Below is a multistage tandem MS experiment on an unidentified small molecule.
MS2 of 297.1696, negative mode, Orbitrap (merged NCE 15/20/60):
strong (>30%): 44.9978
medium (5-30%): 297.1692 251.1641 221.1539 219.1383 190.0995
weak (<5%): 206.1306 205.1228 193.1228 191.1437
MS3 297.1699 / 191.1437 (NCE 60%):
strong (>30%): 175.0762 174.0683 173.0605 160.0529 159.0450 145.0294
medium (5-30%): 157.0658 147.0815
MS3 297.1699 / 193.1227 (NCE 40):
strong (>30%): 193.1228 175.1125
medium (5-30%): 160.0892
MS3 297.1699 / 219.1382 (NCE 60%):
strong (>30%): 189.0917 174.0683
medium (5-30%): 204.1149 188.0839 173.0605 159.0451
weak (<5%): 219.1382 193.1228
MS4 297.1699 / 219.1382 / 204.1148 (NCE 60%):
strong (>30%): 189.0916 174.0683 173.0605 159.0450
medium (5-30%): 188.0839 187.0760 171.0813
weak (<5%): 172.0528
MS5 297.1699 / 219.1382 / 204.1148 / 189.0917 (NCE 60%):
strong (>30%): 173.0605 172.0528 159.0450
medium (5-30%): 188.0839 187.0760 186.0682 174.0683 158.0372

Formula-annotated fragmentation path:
C16H25O5-, minus C3H6O4 gives C13H19O-
C16H25O5-, minus C4H8O3 gives C12H17O2-
C16H25O5-, minus C2H6O3 gives C14H19O2-, minus CH3 gives C13H16O2-, minus CH3 gives C12H13O2-
1. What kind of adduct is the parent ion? [M+HCOO]-
2. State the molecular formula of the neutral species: C15H24O3
3. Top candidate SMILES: CC1=CC(=O)C2C(C)(C)CCCC2(C)C1(O)CO
4. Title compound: 9alpha,11-Dihydroxydrim-7-en-6-one
